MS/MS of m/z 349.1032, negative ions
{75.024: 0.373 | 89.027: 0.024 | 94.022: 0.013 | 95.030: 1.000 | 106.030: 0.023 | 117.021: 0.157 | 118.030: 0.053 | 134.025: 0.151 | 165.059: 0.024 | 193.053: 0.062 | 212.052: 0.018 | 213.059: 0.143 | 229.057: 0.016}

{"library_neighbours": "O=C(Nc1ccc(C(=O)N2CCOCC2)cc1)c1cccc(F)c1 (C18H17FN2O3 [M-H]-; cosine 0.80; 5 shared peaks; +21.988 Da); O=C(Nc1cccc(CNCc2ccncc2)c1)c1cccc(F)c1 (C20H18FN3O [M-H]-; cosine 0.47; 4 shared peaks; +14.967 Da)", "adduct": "[M-H]-", "candidate_formulas": "C17H19FN2O3S (+1.2 ppm), C12H25F2O5PS (-6.7 ppm), C13H15FN8OS (+8.9 ppm); 104 CHNOPSFCl formulas within 10 ppm", "formula": "C17H19FN2O3S", "precursor_ion": "C17H18FN2O3S-", "rdbe": "9", "smiles": "CC(C)N(C)S(=O)(=O)c1ccc(NC(=O)c2ccccc2F)cc1", "name": "2-fluoro-N-{4-[methyl(propan-2-yl)sulfamoyl]phenyl}benzamide", "instrument": "Bruker timsTOF Pro 2", "collision_energy": "60 eV", "ccs": "185.4"}
